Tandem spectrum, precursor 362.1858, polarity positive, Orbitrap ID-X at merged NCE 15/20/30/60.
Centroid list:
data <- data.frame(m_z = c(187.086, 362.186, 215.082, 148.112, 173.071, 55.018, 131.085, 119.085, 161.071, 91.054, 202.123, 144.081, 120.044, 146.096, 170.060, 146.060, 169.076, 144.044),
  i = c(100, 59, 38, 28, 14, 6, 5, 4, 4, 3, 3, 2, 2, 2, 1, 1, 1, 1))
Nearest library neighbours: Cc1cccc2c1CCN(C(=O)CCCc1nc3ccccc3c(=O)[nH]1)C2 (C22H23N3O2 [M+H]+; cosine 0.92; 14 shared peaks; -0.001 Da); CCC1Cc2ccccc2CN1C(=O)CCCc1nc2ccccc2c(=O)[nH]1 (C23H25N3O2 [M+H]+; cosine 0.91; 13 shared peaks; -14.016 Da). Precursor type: [M+H]+. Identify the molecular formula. C22H23N3O2. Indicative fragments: 91.054 = benzyl/tropylium. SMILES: CC1CN(C(=O)CCCc2nc3ccccc3c(=O)[nH]2)Cc2ccccc21.
